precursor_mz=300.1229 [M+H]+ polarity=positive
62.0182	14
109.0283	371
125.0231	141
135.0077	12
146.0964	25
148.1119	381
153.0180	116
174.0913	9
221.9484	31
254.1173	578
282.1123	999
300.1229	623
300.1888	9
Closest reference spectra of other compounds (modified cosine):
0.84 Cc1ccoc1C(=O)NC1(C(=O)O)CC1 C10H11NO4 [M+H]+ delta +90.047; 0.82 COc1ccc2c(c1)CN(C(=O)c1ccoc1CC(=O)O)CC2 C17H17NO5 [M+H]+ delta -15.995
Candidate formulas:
C17H17NO4 (-0.4 ppm), C8H19FN5O4P (-0.8 ppm), C9H19ClFN5O3 (-1.4 ppm), C12H26ClNOS2 (+4.0 ppm), C18H18FNS (+4.1 ppm); 19 CHNOPSFCl formulas within 5 ppm
Write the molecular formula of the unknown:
C17H17NO4
Parent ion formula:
C17H18NO4+
Can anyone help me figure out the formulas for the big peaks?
282.1123 C17H16NO3+, 254.1173 C16H16NO2+, 153.0180 C7H5O4+, 148.1119 C10H14N+, 125.0231 C6H5O3+, 109.0283 C6H5O2+
What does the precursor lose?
H2O (water) to 282.1123, CH2O2 (formic acid (or H2O + CO)) to 254.1173
Note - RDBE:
10
Which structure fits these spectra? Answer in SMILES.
O=C(O)Cc1occc1C(=O)N1CCc2ccccc2CC1
Instrument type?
Orbitrap ID-X
CE:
20% (normalized)
